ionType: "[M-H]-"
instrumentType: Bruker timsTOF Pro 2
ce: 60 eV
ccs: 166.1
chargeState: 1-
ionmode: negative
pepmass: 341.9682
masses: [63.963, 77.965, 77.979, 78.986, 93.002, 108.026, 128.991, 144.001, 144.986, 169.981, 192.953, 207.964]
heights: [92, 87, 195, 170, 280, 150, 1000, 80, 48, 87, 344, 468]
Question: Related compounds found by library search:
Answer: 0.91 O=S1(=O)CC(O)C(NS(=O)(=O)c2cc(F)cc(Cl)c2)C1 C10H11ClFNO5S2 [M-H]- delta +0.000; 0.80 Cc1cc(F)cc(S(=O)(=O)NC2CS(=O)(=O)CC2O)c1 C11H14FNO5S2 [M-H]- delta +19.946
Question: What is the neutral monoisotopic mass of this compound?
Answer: 342.9751
Question: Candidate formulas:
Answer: C10H2F5NO7 (+1.0 ppm), C10H11ClFNO5S2 (+1.0 ppm), C10H6Cl2F3N3O3 (+4.8 ppm); 93 CHNOPSFCl formulas within 10 ppm
Question: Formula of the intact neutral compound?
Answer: C10H11ClFNO5S2
Question: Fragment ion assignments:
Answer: 207.964 C6H4ClFNO2S-; 192.953 C6H3ClFO2S-; 128.991 C6H3ClF-; 93.002 C2H5O2S-; 78.986 CH3O2S-; 77.979 CH2O2S-; 77.965 NO2S-; 63.963 O2S-
Question: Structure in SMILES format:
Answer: O=S1(=O)CC(O)C(NS(=O)(=O)c2ccc(F)c(Cl)c2)C1
